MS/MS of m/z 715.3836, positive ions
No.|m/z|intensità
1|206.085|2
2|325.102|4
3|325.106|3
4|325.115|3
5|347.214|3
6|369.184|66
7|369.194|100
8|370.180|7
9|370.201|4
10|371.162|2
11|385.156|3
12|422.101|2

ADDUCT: [2M+Na]+
FORMULA: C16H25F3N4O
INSTRUMENT: Bruker timsTOF Pro 2
COLLISION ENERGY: stepped 20/40/60 eV
CCS: 257.9
